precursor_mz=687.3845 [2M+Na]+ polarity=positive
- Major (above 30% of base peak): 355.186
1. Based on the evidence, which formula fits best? C16H24N6O2
2. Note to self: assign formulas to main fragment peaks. 355.186 C16H24N6NaO2+
3. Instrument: Bruker timsTOF Pro 2
4. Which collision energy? 40 eV
5. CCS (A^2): 249.3
